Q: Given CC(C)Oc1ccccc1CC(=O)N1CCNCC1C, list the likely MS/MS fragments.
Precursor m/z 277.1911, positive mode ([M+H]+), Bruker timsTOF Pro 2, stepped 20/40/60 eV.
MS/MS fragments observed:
strong (>30%): 101.1082 [C5H13N2+] 107.0501 [C7H7O+] 135.0446 [C8H7O2+] 217.1344 [C13H17N2O+] 277.1918 [C16H25N2O2+]
medium (5-30%): 77.0399 [C6H5+] 79.0553 [C6H7+] 84.0820 [C5H10N+]
weak (<5%): 99.0924 [C5H11N2+] 235.1435 [C13H19N2O2+]
Ion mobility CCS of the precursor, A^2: 166.3
